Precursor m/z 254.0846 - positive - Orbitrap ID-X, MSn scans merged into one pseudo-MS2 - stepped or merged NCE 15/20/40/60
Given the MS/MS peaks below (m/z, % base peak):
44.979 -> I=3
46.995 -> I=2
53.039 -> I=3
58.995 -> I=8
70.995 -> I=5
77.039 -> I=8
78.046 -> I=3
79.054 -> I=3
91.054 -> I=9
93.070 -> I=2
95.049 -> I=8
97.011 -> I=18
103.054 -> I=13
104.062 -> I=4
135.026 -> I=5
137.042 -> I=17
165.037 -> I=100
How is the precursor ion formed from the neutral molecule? [M+H]+
How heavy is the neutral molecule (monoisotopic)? 253.0773
Precursor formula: C12H16NO3S+
Identify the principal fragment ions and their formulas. 165.037 C9H9OS+; 137.042 C8H9S+; 135.026 C8H7S+; 97.011 C5H5S+
m/z 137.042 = C8H9S+
Determine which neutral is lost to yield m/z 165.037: C3H7NO2
Give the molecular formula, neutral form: C12H15NO3S
What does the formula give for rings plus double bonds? 6
What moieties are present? carboxylic acid; amide; thiophene
Candidate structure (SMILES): CC(NC(=O)c1csc2c1CCCC2)C(=O)O
